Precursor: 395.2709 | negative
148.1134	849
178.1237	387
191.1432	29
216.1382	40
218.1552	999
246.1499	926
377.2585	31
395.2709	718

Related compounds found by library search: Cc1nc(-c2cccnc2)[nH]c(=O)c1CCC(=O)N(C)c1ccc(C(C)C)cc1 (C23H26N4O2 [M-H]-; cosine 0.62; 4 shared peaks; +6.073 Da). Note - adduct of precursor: [M-H]-. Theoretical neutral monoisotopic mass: 396.2777. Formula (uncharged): C25H36N2O2. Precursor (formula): C25H35N2O2-. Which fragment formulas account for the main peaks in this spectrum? 246.1499 C15H20NO2-, 218.1552 C14H20NO-, 216.1382 C14H18NO-, 178.1237 C11H16NO-, 148.1134 C10H14N-. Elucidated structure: Cc1cccc(C(C)C)c1NC(=O)CCCNC(=O)C12CC3CC(CC(C3)C1)C2. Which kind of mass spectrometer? Bruker timsTOF Pro 2. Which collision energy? 40 eV. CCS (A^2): 199.9.
